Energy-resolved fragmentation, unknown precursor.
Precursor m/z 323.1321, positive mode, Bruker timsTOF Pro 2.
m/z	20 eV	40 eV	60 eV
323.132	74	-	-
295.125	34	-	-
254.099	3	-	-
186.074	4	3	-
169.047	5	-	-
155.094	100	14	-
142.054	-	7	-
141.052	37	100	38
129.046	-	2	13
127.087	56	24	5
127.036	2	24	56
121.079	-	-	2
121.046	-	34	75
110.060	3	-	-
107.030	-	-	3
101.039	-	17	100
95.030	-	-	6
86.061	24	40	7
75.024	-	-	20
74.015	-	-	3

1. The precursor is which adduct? [M+H]+
2. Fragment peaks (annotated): 141.052 C8H7F2+, 127.036 C7H5F2+, 86.061 C4H8NO+
3. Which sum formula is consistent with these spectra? C15H16F2N4O2
4. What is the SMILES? O=C(CCc1cc(F)ccc1F)NC1COCC1n1ccnn1
